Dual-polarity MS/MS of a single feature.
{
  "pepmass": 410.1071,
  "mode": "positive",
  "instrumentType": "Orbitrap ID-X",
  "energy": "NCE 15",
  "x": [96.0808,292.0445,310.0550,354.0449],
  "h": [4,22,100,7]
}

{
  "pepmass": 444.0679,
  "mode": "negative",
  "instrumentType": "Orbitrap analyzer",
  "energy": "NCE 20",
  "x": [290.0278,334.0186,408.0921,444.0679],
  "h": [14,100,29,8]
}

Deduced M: 409.0998 from 410.1071 as [M+H]+, 409.0985 from 444.0679 as [M+Cl]-.
FORMULA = C18H24BrN3O3
FRAGMENTS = from the [M+H]+ precursor, 354.0449 C14H17BrN3O3+, 310.0550 C13H17BrN3O+, 292.0445 C13H15BrN3+, 96.0808 C6H10N+
SMILES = CC(C)(C)OC(=O)N1C2CCC(C2)C1C(=O)Nc1ccc(Br)cc1N
